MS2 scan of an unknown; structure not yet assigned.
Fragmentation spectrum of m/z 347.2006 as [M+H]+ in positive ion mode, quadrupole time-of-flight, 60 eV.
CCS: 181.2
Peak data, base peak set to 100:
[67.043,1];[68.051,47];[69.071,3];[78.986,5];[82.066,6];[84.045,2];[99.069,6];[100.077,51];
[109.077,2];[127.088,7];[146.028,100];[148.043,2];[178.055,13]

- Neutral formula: C16H30N2O4S
- Write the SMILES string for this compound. C(=O)(C1CC(OC)CN1S(C)(=O)=O)N(C)C(C)C1CCCCC1
